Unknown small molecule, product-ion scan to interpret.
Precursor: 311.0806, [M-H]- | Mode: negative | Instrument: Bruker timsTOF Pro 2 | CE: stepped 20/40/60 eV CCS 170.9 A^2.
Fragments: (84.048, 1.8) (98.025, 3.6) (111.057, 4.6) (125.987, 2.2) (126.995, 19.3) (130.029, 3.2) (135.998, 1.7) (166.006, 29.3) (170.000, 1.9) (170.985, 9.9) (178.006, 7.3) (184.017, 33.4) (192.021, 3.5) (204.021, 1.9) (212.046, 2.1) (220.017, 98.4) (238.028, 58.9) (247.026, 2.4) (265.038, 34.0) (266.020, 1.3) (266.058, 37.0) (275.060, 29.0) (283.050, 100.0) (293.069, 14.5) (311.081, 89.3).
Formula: C14H17ClN2O4
Groups: amide; alcohol; benzene ring; pyrrolidine; aryl chloride
Smiles: CCOc1cc(Cl)ccc1C(=O)N1CCC(O)(C(N)=O)C1
